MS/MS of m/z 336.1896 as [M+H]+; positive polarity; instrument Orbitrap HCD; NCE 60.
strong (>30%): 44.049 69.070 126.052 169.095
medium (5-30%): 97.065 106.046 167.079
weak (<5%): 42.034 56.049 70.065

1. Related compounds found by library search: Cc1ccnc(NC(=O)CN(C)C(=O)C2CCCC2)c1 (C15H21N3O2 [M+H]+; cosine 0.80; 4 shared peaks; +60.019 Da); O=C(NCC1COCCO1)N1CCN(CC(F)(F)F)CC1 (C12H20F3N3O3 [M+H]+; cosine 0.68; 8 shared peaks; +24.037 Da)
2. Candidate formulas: C15H24F3N3O2 (+0.8 ppm), C12H25F4N3O3 (-2.6 ppm), C10H25ClF3N7 (+3.3 ppm), C11H26N7O3P (-3.4 ppm); 14 CHNOPSFCl formulas within 5 ppm
3. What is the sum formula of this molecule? C15H24F3N3O2
4. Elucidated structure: CC(NC(=O)C1CCCC1)C(=O)N1CCN(CC(F)(F)F)CC1
